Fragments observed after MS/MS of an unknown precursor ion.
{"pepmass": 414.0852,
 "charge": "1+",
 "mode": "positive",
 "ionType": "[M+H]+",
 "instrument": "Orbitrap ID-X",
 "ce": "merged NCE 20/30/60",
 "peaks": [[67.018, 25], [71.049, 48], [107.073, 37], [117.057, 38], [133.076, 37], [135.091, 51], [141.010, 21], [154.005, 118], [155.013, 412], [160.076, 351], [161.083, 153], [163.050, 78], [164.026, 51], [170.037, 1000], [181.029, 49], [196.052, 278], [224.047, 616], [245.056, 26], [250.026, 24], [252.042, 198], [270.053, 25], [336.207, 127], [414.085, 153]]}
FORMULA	C20H16ClN3O5
GROUPS	lactam, methoxy, benzene ring, aryl chloride
SMILES	C1(c2nc(-c3ccc4c(c3)OCO4)no2)CC(=O)N(c2cc(Cl)ccc2OC)C1
